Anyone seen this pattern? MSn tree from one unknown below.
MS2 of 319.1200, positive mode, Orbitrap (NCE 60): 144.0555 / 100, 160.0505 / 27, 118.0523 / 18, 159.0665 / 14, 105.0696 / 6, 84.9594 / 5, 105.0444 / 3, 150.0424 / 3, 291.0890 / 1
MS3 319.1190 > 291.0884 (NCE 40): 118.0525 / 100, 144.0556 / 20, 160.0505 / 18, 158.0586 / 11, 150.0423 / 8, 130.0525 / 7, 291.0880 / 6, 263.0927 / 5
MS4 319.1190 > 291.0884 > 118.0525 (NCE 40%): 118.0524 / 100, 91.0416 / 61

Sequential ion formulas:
C18H15N4O2+ -(C2H4)-> C16H11N4O2+ -(C9H5N2O2)-> C7H6N2+
Q: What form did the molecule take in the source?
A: [M+H]+
Q: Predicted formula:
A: C18H14N4O2
Q: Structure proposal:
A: c1ccc2c(c1)OCCC2c1nc(-c2ccc3nc[nH]c3c2)no1
